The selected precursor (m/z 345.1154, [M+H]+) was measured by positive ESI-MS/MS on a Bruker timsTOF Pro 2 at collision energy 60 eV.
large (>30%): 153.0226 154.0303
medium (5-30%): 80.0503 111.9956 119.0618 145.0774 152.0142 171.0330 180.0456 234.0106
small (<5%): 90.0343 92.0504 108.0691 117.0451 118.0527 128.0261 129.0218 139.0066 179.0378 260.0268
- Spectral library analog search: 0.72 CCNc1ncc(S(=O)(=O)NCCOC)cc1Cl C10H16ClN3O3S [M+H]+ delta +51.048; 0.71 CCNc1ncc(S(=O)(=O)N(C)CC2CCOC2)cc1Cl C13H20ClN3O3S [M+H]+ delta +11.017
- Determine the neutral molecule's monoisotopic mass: 344.1074
- Formula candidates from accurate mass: C14H21ClN4O2S (+2.2 ppm), C12H17FN6O3S (+4.2 ppm), C10H21ClN4O7 (-5.1 ppm), C13H18FN4O4P (+9.2 ppm); 86 CHNOPSFCl formulas within 10 ppm
- Which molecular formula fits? C14H21ClN4O2S
- Product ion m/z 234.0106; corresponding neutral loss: C7H13N
- Candidate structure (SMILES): CCNc1ncc(S(=O)(=O)N2CCN(C3CC3)CC2)cc1Cl
